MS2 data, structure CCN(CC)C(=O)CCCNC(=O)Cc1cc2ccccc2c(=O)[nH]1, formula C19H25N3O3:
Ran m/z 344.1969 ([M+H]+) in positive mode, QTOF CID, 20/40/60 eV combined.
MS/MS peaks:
strong (>30%): 131.050 142.123 [C8H16NO+] 158.061 [C10H8NO+] 159.150 [C8H19N2O+] 186.056 [C11H8NO2+] 344.198 [C19H26N3O3+]
medium (5-30%): 86.061 [C4H8NO+] 100.076 [C5H10NO+] 103.055 130.066 [C9H8N+] 271.109 [C15H15N2O3+]
weak (<5%): 72.045 [C3H6NO+] 74.097 [C4H12N+] 115.055 185.072 [C11H9N2O+] 185.129 [C9H17N2O2+]
Collision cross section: 178.6
